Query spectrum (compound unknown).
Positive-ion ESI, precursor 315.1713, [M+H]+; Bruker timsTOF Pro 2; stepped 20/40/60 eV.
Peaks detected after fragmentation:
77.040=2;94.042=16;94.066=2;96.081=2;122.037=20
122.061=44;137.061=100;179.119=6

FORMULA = C18H22N2O3
RDBE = 9
SMILES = COc1cc(CN(C(=O)c2[nH]c(C)cc2C)C2CC2)ccc1O
